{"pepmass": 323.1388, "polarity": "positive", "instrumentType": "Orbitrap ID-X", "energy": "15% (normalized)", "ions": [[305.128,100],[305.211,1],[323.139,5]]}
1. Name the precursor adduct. [M+H]+
2. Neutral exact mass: 322.1317
3. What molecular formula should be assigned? C19H18N2O3
4. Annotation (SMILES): Cn1ccnc1CC(O)(c1ccccc1)c1ccc2c(c1)OCO2
